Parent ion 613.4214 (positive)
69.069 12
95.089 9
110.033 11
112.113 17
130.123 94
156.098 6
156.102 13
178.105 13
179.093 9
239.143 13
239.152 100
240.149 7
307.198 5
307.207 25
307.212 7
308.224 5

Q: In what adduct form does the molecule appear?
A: [2M+H]+
Q: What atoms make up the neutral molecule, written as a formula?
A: C16H26N4O2
Q: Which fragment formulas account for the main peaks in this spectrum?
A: 239.152 C11H19N4O2+, 156.102 C8H14NO2+, 130.123 C7H16NO+, 112.113 C7H14N+, 69.069 C5H9+
Q: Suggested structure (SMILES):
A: CC(C1CC1)n1cc(NC(=O)N2CCC(C)(CO)CC2)cn1
Q: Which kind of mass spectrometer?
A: Bruker timsTOF Pro 2
Q: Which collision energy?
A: 60 eV
Q: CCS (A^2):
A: 265.4
